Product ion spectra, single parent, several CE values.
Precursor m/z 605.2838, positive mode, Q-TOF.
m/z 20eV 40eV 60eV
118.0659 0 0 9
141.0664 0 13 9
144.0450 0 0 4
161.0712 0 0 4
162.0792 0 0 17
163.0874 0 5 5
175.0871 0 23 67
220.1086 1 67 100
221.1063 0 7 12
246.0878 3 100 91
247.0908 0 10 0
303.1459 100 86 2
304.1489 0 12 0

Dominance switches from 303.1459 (C15H19N4O3+) to 220.1086 (C11H14N3O2+) across the collision energy range.
adduct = [2M+H]+
fragments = 303.1459 C15H19N4O3+; 246.0878 C12H12N3O3+; 220.1086 C11H14N3O2+; 175.0871 C10H11N2O+; 141.0664 C6H9N2O2+
formula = C15H18N4O3
smiles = CN1Cc2c(NCC(=O)NC(=O)NC3CC3)cccc2C1=O
name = 3-cyclopropyl-1-{2-[(2-methyl-1-oxo-2,3-dihydro-1H-isoindol-4-yl)amino]acetyl}urea
